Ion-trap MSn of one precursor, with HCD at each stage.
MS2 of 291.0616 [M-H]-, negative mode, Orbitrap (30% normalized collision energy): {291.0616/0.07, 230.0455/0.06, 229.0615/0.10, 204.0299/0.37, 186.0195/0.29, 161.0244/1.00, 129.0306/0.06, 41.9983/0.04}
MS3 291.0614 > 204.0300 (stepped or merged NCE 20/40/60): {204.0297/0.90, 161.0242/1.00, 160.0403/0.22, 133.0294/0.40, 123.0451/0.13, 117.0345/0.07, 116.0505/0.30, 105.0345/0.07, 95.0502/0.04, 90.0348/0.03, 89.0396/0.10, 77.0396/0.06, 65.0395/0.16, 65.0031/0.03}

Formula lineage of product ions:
C13H11N2O6- -(C3H5NO2)-> C10H6NO4-
Question: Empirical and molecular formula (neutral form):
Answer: C13H12N2O6
Question: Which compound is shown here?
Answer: HADA
Question: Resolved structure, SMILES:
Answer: NC(CNC(=O)c1cc2ccc(O)cc2oc1=O)C(=O)O
